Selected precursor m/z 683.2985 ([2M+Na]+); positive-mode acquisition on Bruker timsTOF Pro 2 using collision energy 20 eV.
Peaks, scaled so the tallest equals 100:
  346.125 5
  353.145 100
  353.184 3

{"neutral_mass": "330.1555", "formula": "C16H21F3N2O2"}
